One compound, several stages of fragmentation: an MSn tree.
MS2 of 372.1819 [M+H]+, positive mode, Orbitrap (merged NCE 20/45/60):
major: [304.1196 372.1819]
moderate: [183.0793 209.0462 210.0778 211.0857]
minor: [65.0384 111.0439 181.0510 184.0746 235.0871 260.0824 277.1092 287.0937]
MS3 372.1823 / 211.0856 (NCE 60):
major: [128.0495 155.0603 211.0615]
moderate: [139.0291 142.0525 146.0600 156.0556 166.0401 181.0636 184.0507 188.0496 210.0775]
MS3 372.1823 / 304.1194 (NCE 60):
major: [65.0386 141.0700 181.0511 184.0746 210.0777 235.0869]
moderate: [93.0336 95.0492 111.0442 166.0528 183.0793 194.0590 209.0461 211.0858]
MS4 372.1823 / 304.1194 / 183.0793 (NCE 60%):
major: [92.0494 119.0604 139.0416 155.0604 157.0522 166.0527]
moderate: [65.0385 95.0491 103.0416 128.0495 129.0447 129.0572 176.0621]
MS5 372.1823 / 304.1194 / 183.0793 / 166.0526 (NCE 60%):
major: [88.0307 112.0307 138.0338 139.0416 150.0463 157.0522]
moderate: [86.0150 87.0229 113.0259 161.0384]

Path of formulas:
C22H22N5O+, minus C5H8 gives C17H14N5O+
- Molecular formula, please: C22H21N5O
- Inferred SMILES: Nc1ncnc2c1c(-c1ccc(Oc3ccccc3)cc1)nn2C1CCCC1
